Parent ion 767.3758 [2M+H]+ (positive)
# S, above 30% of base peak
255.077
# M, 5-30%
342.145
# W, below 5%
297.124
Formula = C21H25N3O4
Fragments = 342.145 C18H20N3O4+; 297.124 C17H17N2O3+; 255.077 C14H11N2O3+
Smiles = Cc1ccc(NC(=O)c2ccc(OC(C)C)nc2)cc1C(=O)N1CCOCC1
Instrument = Bruker timsTOF Pro 2
Collision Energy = 60 eV
Ccs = 279.9
